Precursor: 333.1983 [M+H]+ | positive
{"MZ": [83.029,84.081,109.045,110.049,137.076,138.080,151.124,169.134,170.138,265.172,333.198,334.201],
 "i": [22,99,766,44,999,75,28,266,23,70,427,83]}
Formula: C19H25FN2O2
Fragments: 265.172 C15H22FN2O+, 169.134 C9H17N2O+, 137.076 C9H10F+, 109.045 C7H6F+, 84.081 C5H10N+
Rdbe: 8
Smiles: CC(C)(C(=O)N1CCC(NC(=O)C2CC2)CC1)c1cccc(F)c1
Instrument: Bruker timsTOF Pro 2
Collision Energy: stepped 20/40/60 eV
Ccs: 175.4
